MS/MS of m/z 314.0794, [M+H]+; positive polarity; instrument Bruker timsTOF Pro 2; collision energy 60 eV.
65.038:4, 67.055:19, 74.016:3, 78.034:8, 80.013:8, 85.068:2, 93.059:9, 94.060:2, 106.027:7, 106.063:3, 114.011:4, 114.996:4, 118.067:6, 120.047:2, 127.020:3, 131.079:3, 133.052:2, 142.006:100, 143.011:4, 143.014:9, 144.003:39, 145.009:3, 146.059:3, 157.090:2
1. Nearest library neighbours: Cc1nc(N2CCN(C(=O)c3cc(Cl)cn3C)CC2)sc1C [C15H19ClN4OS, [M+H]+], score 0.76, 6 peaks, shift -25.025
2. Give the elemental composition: C14H16ClNO5
3. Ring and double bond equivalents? 7
4. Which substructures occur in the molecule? carboxylic acid; amide; benzene ring; aryl chloride
5. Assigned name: 2-[2-chloro-4-(oxane-4-amido)phenoxy]acetic acid
6. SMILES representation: O=C(O)COc1ccc(NC(=O)C2CCOCC2)cc1Cl
